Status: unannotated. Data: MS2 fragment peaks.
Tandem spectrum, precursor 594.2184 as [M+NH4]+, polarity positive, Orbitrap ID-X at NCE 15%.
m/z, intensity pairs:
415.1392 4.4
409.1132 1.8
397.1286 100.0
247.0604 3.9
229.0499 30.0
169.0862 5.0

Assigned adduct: [M+NH4]+. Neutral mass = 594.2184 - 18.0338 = 576.1846 Da.
Accurate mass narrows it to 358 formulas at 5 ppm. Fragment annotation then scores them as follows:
C23H29N8O8P 0.0 ppm, 100%
C28H23F3N8O3 +0.1 ppm, 100%
C30H26F6N2O3 -0.3 ppm, 100%
C28H32O13 +0.5 ppm, 100%
Equal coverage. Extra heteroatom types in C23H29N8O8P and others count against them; C28H32O13 stands (+0.5 ppm, RDBE 13).
Proposed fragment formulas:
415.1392 C22H23O8+, loss of C6H13NO5
397.1286 C22H21O7+, loss of C6H15NO6
247.0604 C13H11O5+, loss of C15H25NO8
229.0499 C13H9O4+, loss of C15H27NO9
169.0862 C9H13O3+, loss of C19H23NO10
Structural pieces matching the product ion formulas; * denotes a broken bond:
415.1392 *OC1c2cc3c(cc2C(c2cc(OC)c(OC)c(OC)c2)C2C(=O)OCC12)OCO3
397.1286 *C1c2cc3c(cc2C(c2cc(OC)c(OC)c(OC)c2)C2C(=O)OCC12)OCO3
247.0604 *OC1c2cc3c(cc2C(*)C2C(=O)OCC12)OCO3
229.0499 *C1c2cc3c(cc2C(*)C2C(=O)OCC12)OCO3
Which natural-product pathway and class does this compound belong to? Shikimates and Phenylpropanoids > Lignans
Where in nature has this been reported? Sinopodophyllum hexandrum, Linum flavum, among others
Top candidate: Podophyllotoxin 4-O-glucoside, C28H32O13, SMILES COc1cc(C2c3cc4c(cc3C(OC3OC(CO)C(O)C(O)C3O)C3COC(=O)C23)OCO4)cc(OC)c1OC
